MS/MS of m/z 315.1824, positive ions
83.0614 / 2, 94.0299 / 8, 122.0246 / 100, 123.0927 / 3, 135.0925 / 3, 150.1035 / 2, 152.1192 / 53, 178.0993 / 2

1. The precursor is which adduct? [M+H]+
2. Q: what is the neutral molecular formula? C17H22N4O2
3. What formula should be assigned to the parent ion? C17H23N4O2+
4. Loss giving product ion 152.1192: C9H9NO2
5. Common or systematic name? 2-(propan-2-yloxy)-5-[3-(1H-pyrazol-5-yl)piperidine-1-carbonyl]pyridine
6. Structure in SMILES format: CC(C)Oc1ccc(C(=O)N2CCCC(c3ccn[nH]3)C2)cn1
7. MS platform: Bruker timsTOF Pro 2
8. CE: 40 eV
9. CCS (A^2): 180.1
